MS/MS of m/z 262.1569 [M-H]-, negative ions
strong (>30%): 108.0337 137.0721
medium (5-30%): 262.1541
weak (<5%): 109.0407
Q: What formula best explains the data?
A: C14H21N3O2
Q: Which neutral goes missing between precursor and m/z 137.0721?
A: C7H11NO
Q: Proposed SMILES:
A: CCn1cc(NC(=O)NC2CCCCC2)ccc1=O
Q: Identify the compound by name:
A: 1-cyclohexyl-3-(1-ethyl-6-oxo-1,6-dihydropyridin-3-yl)urea
Q: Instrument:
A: Bruker timsTOF Pro 2
Q: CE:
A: stepped 20/40/60 eV
Q: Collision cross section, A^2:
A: 172.9
